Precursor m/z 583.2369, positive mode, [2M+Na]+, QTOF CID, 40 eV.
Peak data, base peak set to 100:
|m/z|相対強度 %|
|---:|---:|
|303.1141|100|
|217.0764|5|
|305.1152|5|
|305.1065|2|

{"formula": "C14H20N2O2S"}
